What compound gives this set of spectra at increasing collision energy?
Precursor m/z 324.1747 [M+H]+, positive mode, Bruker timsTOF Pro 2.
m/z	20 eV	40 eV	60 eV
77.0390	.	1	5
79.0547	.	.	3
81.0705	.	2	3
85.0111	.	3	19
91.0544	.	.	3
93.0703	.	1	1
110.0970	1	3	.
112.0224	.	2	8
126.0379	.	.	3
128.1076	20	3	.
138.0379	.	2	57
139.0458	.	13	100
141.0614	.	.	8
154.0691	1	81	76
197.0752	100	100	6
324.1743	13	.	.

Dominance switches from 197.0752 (C9H13N2OS+) to 139.0458 (C7H9NS+) across the collision energy range.
- Which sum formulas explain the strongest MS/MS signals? 197.0752 C9H13N2OS+; 154.0691 C8H12NS+; 139.0458 C7H9NS+; 138.0379 C7H8NS+; 128.1076 C7H14NO+
- Give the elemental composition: C16H25N3O2S
- Structural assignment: CC(C)c1nc(CCNC(=O)N2CCC3(CCO3)CC2)cs1
- Proposed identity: N-{2-[2-(propan-2-yl)-1,3-thiazol-4-yl]ethyl}-1-oxa-7-azaspiro[3.5]nonane-7-carboxamide
